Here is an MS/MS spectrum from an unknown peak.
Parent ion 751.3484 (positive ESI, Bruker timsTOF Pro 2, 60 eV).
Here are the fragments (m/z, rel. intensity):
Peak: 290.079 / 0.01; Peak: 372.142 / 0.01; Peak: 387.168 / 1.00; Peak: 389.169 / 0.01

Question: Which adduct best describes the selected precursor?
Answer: [2M+Na]+
Question: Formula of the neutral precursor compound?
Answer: C22H24N2O3
Question: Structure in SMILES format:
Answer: COc1ccccc1-c1cccc2cc(C(=O)NC3CCN(C)CC3)oc12
